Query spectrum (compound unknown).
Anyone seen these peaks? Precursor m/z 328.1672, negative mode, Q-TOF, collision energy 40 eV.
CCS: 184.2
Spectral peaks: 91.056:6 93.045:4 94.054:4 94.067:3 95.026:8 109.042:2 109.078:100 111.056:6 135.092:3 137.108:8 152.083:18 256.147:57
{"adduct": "[M-H]-", "fragments": "256.147 C15H18N3O-, 152.083 C7H10N3O-, 137.108 C8H13N2-, 109.078 C6H9N2-, 91.056 C7H7-", "formula": "C18H23N3O3", "rdbe": "9", "smiles": "CCn1cc(C(=O)NCCc2ccc(C(=O)O)cc2)c(C(C)C)n1"}
